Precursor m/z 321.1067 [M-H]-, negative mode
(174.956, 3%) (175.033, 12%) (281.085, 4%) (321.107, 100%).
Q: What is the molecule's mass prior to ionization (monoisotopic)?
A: 322.1140
Q: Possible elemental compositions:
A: C19H18N2OS (0.0 ppm), C9H16F2N8OS (+1.2 ppm), C7H21F2N6O2PS (-3.9 ppm); 28 CHNOPSFCl formulas within 5 ppm
Q: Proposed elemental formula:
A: C19H18N2OS
Q: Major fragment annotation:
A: 175.033 C9H7N2S-
Q: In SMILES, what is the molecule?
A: CCC(C(=O)Nc1nc(-c2ccccc2)cs1)c1ccccc1
Q: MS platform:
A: Orbitrap ID-X
Q: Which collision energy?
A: NCE 20%
